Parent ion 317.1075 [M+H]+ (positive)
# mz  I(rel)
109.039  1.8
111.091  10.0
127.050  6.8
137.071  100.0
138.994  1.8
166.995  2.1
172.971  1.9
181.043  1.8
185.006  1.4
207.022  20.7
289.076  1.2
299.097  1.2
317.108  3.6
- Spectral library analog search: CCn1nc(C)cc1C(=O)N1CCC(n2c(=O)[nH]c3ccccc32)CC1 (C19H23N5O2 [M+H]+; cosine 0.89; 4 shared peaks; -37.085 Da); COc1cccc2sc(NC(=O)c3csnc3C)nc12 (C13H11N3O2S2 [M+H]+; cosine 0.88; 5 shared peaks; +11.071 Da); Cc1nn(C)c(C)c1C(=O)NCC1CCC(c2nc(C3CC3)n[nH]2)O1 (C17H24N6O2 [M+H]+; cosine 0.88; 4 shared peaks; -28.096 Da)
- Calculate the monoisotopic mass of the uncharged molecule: 316.0994
- Formulas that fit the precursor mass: C16H22Cl2O2 (+1.7 ppm), C10H11F3N8O (-1.8 ppm), C12H14F6N2O (-2.6 ppm), C15H16N4O2S (+2.6 ppm), C12H15ClF2N6 (-4.0 ppm); 29 CHNOPSFCl formulas within 5 ppm
- Formula: C15H16N4O2S
- Can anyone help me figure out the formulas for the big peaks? 207.022 C9H7N2O2S+, 137.071 C7H9N2O+, 111.091 C6H11N2+
- Compute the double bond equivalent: 10
- Which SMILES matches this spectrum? CCn1nc(C)cc1C(=O)Nc1nc2ccc(OC)cc2s1
- Best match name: 1-ethyl-N-(6-methoxy-1,3-benzothiazol-2-yl)-3-methyl-1H-pyrazole-5-carboxamide
- Instrument: Orbitrap ID-X
- Collision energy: NCE 30%
